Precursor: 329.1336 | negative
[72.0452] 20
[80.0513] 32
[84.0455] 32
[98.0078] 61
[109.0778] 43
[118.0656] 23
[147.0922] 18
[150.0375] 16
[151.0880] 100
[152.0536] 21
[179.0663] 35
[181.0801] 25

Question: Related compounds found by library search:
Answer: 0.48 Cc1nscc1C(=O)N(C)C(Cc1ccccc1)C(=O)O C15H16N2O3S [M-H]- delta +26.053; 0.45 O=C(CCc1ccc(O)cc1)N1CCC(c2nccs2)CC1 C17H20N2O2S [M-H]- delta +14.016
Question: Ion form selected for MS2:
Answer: [M-H]-
Question: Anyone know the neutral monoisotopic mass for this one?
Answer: 330.1402
Question: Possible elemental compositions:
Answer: C18H22N2O2S (+2.1 ppm), C11H25ClFN4O2P (+6.4 ppm), C11H27N2O5PS (+9.2 ppm); 58 CHNOPSFCl formulas within 10 ppm
Question: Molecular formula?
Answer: C18H22N2O2S
Question: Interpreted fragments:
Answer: 181.0801 C9H13N2S-; 179.0663 C9H11N2S-; 98.0078 C4H4NS-; 84.0455 C4H6NO-; 80.0513 C5H6N-
Question: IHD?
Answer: 9
Question: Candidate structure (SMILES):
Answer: Cc1cnc(C2CCN(C(=O)CCc3ccc(O)cc3)CC2)s1
Question: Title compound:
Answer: 3-(4-hydroxyphenyl)-1-[4-(5-methyl-1,3-thiazol-2-yl)piperidin-1-yl]propan-1-one
Question: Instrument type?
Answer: Bruker timsTOF Pro 2
Question: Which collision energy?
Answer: 60 eV
Question: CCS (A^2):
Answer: 174.7
